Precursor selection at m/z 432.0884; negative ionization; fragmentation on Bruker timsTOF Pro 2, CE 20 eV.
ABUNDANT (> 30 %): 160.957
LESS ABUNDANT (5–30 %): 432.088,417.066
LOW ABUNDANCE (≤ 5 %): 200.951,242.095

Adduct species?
[M-H]-
Which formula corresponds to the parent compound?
C21H21Cl2N3O3
Fragmentation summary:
417.066 C20H17Cl2N3O3-, 200.951 C8H3Cl2O2-, 160.957 C6H3Cl2O-
Proposed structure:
O=C(COc1cc(Cl)ccc1Cl)Nc1c(C(C)C)n(C)n(-c2ccccc2)c1=O
